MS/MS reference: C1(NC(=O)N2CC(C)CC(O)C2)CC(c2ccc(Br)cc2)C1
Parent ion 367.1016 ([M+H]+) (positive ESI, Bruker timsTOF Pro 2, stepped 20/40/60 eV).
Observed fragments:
<peak mz="98.097" i="100"/> [C6H12N+]
<peak mz="116.108" i="60"/> [C6H14NO+]
<peak mz="367.103" i="45"/> [C17H24BrN2O2+]
<peak mz="130.078" i="23"/> [C10H10+]
<peak mz="129.071" i="19"/> [C10H9+]
<peak mz="81.070" i="11"/> [C6H9+]
<peak mz="142.087" i="8"/> [C7H12NO2+]
<peak mz="115.055" i="7"/> [C9H7+]
